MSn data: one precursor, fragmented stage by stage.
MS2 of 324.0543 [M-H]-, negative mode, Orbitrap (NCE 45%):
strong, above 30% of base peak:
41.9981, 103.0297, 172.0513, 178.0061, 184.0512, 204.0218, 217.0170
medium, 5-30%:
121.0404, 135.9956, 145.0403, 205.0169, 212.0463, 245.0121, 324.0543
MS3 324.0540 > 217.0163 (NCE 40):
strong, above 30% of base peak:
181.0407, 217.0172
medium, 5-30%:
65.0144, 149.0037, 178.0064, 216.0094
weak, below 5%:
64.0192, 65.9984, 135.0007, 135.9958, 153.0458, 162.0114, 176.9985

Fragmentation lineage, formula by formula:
C17H11ClN3O2- -(C6H5NO)-> C11H6ClN2O-
FORMULA: C17H12ClN3O2
SMILES: O=C(NN=Cc1ccc(-c2ccc(Cl)cc2)o1)c1cccnc1
